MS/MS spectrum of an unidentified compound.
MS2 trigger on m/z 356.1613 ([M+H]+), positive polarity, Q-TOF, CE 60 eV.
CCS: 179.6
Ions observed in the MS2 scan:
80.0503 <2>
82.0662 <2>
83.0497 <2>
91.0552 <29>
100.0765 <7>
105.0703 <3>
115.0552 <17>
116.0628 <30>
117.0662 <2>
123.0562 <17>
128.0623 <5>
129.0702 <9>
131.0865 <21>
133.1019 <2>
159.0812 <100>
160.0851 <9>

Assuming [M+H]+, what neutral mass results? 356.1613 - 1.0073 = 355.1540 Da.
Entry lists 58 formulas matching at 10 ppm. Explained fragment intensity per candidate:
C16H22FN3O5 -0.9 ppm, 100%
C19H21N3O4 +2.3 ppm, 100%
C13H22N7O3P +5.2 ppm, 100%
Rather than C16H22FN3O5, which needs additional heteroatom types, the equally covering C19H21N3O4 is selected (+2.3 ppm, RDBE 11).
Main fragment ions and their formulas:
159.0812 C11H11O+, loss of C8H11N3O3
131.0865 C10H11+, loss of C9H11N3O4
123.0562 C6H7N2O+, loss of C13H15NO3
116.0628 C9H8+, loss of C10H14N3O4
115.0552 C9H7+, loss of C10H15N3O4
Hence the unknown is Cc1ccc2c(CC(=O)NC3(c4ncon4)CCOCC3)coc2c1C, corresponding to C19H21N3O4.
